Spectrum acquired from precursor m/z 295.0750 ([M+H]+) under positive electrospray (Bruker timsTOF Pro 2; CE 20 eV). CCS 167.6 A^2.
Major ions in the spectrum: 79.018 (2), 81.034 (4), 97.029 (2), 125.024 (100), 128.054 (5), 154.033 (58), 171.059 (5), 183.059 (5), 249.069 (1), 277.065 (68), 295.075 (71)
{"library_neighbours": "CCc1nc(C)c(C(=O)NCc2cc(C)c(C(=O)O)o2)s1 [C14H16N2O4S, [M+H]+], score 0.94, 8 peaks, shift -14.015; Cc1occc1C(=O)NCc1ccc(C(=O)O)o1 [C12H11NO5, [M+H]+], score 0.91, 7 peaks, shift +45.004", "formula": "C13H14N2O4S", "fragments": "277.065 C13H13N2O3S+, 183.059 C8H11N2OS+, 154.033 C7H8NOS+, 128.054 C6H10NS+, 125.024 C6H5O3+", "smiles": "CC(C)c1ncc(C(=O)NCc2ccc(C(=O)O)o2)s1"}
